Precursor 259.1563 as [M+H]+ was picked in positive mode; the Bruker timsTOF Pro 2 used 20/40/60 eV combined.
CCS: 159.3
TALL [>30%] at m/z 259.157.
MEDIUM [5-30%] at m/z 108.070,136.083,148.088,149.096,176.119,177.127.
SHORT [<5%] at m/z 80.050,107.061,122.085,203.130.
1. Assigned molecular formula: C14H18N4O
2. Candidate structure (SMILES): Cc1cc(N2CCCC2c2cc(C)on2)nc(C)n1
